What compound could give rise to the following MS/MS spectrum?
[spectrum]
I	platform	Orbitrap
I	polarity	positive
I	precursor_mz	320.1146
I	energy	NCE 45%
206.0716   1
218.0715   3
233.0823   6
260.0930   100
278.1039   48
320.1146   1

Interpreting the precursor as [M+H]+ gives M = 320.1146 - 1.0073, i.e. 319.1073 Da.
There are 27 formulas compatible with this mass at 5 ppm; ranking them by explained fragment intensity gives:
C10H18F4N3O2P +0.1 ppm, 100%
C17H13N5O2 +1.2 ppm, 100%
C9H14F5N5O2 +1.7 ppm, 100%
C9H17N7O4S +3.3 ppm, 100%
C9H23ClN3O5P +2.9 ppm, 99%
Tie-break: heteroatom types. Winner C17H13N5O2 (+1.2 ppm, RDBE 14); runner-up C9H14F5N5O2 needs more element kinds.
The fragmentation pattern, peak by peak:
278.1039 C15H12N5O+, loss of C2H2O
260.0930 C15H10N5+, loss of C2H4O2
Everything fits c1(N)nccc(-c2nc(C(=O)OC)cc3c2[nH]c2ccccc23)n1, a C17H13N5O2 molecule.
